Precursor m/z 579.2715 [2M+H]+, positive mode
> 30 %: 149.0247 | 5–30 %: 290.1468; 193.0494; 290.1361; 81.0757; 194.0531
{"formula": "C16H19NO4", "smiles": "O=C(O)c1ccc(C(=O)N2CCOC3(CCCC3)C2)cc1", "name": "4-{6-oxa-9-azaspiro[4.5]decane-9-carbonyl}benzoic acid", "instrument": "Bruker timsTOF Pro 2", "collision_energy": "60 eV", "ccs": "239.5"}
